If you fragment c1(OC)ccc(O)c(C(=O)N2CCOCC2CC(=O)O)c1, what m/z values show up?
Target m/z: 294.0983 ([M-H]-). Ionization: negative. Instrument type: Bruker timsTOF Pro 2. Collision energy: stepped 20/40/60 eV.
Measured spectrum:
strong (>30%): 101.024 177.043 235.085 250.109
medium (5-30%): 108.021 193.038 195.053 294.097
